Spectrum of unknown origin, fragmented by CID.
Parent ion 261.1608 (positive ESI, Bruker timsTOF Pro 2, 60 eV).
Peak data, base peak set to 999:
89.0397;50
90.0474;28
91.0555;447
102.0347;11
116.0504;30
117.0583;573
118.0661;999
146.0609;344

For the [M+H]+ case the neutral comes to 261.1608 - 1.0073 = 260.1535 Da.
Mass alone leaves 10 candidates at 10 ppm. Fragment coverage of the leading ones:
C15H20N2O2 +4.0 ppm, 80%
C10H18F2N6 -9.9 ppm, 24%
C8H17FN8O +9.9 ppm, 38%
C15H20N2O2 accounts for the largest share of fragment intensity and is selected (+4.0 ppm, RDBE 7).
Formulas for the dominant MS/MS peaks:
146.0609 C9H8NO+, loss of C6H13NO
118.0661 C8H8N+, loss of C7H13NO2
117.0583 C8H7N+, loss of C7H14NO2
116.0504 C8H6N+, loss of C7H15NO2
91.0555 C7H7+, loss of C8H14N2O2; benzyl/tropylium
89.0397 C7H5+, loss of C8H16N2O2
Bond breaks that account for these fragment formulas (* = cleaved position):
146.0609 *C(=O)c1ccc2c(c1)CCN2
118.0661 *c1ccc2c(c1)CCN2
117.0583 *c1ccc2c(c1)CCN2
116.0504 *c1ccc2c(c1)CCN2
The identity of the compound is COCC1CCCN1C(=O)c1ccc2c(c1)CCN2, formula C15H20N2O2.
